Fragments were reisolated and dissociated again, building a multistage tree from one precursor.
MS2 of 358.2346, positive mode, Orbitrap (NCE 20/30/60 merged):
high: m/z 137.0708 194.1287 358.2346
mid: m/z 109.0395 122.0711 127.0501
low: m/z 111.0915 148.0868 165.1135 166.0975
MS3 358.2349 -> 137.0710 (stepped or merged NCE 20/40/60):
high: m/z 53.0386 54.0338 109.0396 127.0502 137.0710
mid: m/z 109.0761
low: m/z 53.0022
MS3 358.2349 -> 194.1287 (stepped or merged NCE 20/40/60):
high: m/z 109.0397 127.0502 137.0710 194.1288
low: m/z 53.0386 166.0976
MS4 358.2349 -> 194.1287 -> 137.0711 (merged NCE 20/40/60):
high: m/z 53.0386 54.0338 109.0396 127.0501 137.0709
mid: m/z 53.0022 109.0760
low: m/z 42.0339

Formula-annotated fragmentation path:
C18H28N7O+ -(C11H19N5)-> C7H9N2O+
C18H28N7O+ -(C8H12N4)-> C10H16N3O+ -(C3H7N)-> C7H9N2O+
Adduct	[M+H]+
Formula	C18H27N7O
Smiles	CCn1nc(C)cc1C(=O)NCCCN1CCN(c2ncccn2)CC1
